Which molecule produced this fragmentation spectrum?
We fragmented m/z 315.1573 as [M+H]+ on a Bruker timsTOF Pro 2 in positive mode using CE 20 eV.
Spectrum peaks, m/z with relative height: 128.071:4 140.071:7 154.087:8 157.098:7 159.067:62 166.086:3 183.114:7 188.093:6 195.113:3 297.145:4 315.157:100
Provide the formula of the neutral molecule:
C15H18N6O2
In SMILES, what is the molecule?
CN(C)C(=O)C1CC(=O)N(C2CN(c3cnc(C#N)cn3)C2)C1
